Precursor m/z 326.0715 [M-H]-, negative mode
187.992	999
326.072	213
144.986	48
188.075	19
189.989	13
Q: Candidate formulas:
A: C14H15ClFN3O3 (+0.5 ppm), C9H16Cl2FN7O (+3.2 ppm), C13H12F3N5S (+6.8 ppm), C14H15ClF5N (-7.8 ppm); 68 CHNOPSFCl formulas within 10 ppm
Q: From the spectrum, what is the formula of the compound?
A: C14H15ClFN3O3
Q: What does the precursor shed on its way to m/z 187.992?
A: C7H10N2O
Q: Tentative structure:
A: CC(C)c1noc(CCNC(=O)c2cc(F)cc(Cl)c2O)n1
Q: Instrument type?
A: Bruker timsTOF Pro 2
Q: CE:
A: 20 eV
Q: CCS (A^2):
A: 177.4
